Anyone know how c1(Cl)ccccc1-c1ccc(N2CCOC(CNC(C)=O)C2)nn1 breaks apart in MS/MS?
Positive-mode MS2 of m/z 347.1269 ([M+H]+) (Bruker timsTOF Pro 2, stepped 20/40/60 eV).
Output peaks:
347.1277 Th / 1000 [C17H20ClN4O2+]
232.0637 Th / 507 [C12H11ClN3+]
288.0902 Th / 400 [C15H15ClN3O+]
189.0220 Th / 133 [C10H6ClN2+]
305.1169 Th / 105 [C15H18ClN4O+]
